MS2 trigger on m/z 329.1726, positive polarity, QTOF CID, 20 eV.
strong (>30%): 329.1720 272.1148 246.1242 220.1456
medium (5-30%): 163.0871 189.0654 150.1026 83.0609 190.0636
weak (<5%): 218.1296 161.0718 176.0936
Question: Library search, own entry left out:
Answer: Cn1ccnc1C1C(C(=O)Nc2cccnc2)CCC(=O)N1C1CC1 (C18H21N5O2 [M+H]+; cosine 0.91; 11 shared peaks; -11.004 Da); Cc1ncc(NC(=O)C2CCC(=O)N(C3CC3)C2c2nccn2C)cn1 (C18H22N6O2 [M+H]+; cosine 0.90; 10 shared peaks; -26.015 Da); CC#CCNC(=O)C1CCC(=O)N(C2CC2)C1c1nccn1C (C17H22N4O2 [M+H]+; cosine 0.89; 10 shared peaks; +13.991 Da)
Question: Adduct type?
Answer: [M+H]+
Question: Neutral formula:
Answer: C16H20N6O2
Question: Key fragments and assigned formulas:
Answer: 272.1148 C13H14N5O2+; 246.1242 C13H16N3O2+; 220.1456 C12H18N3O+; 189.0654 C10H9N2O2+; 163.0871 C9H11N2O+
Question: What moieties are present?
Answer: amide, lactam, imidazole, pyrazole
Question: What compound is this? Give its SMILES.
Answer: Cn1ccnc1C1C(C(=O)Nc2cn[nH]c2)CCC(=O)N1C1CC1
